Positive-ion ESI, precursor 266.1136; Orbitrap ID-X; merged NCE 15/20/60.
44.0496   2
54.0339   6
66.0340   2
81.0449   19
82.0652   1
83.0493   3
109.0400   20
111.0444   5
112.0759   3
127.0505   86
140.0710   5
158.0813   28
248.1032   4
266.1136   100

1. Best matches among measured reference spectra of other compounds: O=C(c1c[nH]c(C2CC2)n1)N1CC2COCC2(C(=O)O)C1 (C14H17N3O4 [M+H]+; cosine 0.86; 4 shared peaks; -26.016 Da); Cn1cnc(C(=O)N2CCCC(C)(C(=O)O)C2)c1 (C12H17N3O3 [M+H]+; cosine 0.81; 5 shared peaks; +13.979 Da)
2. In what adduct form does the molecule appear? [M+H]+
3. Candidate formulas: C12H15N3O4 (+0.3 ppm), C7H16ClN7O2 (+3.5 ppm), C9H16FN3O5 (-4.1 ppm); 6 CHNOPSFCl formulas within 5 ppm
4. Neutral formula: C12H15N3O4
5. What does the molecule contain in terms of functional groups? carboxylic acid, amide, pyrrolidine, imidazole
6. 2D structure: c1(C)nc(C(=O)N2CC3COCC3(C(=O)O)C2)c[nH]1
